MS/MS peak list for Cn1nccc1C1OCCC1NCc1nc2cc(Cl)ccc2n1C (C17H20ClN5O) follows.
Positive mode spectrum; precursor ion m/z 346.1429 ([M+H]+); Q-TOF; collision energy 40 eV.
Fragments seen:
#mass/charge | int | annotation
179.038 | 999 | C9H8ClN2+
167.038 | 234 | C8H8ClN2+
162.102 | 25 | C9H12N3+
151.088 | 78 | 
144.069 | 27 | C9H8N2+
123.092 | 29 | C7H11N2+
123.056 | 43 | C6H7N2O+
95.061 | 97 | C5H7N2+
